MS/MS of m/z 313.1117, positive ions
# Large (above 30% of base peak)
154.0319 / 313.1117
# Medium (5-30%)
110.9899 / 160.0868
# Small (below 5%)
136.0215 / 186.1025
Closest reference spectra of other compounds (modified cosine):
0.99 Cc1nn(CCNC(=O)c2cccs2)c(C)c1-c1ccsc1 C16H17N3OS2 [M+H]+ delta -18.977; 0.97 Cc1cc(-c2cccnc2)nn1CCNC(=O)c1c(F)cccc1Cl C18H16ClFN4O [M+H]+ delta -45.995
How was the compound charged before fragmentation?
[M+H]+
Calculate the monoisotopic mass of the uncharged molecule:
312.1045
Candidate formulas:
C16H16N4OS (-0.2 ppm), C15H18ClFN2O2 (+1.1 ppm), C10H19Cl2FN6 (+3.8 ppm), C11H11F3N8 (-4.7 ppm); 25 CHNOPSFCl formulas within 5 ppm
Formula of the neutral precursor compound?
C16H16N4OS
Calculate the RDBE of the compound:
11
2D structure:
Cc1cc(-c2cccnc2)nn1CCNC(=O)c1ccsc1
Which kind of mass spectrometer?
Orbitrap ID-X
Energy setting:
20% (normalized)
